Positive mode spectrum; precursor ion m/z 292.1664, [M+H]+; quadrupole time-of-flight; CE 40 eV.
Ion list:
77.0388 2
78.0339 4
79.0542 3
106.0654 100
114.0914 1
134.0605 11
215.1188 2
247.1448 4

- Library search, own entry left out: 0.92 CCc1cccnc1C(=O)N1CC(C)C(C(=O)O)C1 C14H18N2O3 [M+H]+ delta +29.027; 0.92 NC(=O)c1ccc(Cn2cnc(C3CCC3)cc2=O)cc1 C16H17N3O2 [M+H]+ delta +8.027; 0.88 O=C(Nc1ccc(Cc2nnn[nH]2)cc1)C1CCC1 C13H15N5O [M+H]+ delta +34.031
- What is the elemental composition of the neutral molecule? C15H21N3O3
- Fragmentation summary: 247.1448 C14H19N2O2+; 134.0605 C8H8NO+; 106.0654 C7H8N+; 78.0339 C5H4N+
- Name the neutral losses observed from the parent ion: CH3NO (formamide (or NH3 + CO)) to 247.1448
- Functional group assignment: amide, methoxy, pyridine, pyrrolidine
- Which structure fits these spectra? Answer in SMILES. CCc1cccnc1C(=O)N1CCCC1(COC)C(N)=O
